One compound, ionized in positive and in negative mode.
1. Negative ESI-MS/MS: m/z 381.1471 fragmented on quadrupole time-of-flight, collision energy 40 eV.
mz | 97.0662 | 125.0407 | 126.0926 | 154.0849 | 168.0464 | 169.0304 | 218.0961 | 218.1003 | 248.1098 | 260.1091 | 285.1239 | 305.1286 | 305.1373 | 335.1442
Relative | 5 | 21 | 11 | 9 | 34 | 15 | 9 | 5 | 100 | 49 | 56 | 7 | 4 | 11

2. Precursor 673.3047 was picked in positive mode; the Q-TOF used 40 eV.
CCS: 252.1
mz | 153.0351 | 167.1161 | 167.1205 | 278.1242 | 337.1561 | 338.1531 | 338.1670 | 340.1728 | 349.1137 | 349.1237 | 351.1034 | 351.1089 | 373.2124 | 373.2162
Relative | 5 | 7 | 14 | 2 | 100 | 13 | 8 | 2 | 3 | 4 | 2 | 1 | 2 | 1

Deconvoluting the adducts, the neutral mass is 336.1489 from 381.1471 as [M+HCOO]-; 336.1487 from 673.3047 as [2M+H]+.
What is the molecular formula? C17H21FN2O4
Can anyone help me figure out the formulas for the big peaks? from the [M+HCOO]- precursor, 285.1239 C16H17N2O3-, 260.1091 C15H15FNO2-, 248.1098 C14H15FNO2-, 168.0464 C8H7FNO2-, 125.0407 C7H6FO-
Proper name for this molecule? (3aR,7aR)-2-[3-fluoro-4-(hydroxymethyl)benzoyl]-N-methyl-octahydropyrano[3,4-c]pyrrole-7a-carboxamide
SMILES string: C12(C(=O)NC)CCOCC1CN(C(=O)c1ccc(CO)c(F)c1)C2
